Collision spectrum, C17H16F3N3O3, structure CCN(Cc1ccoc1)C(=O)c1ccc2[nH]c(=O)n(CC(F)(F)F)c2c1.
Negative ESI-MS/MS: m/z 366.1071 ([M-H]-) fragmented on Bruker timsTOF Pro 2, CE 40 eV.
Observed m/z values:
[346.101, 19]
[326.094, 4]
[298.100, 100]
[268.109, 14]
[194.029, 4]
[127.030, 21]
CCS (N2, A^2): 183.1
